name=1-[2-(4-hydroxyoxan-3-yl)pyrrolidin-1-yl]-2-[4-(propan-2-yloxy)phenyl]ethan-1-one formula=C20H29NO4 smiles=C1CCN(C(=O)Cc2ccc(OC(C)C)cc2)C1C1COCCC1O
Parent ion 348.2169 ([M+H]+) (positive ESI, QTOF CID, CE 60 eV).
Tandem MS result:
70.066 61 C4H8N+
77.040 122 C6H5+
79.055 42 C6H7+
107.050 999 C7H7O+
108.082 25 C7H10N+
124.113 36 C8H14N+
134.098 29 C9H12N+
154.123 63 C9H16NO+
CCS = 189.2
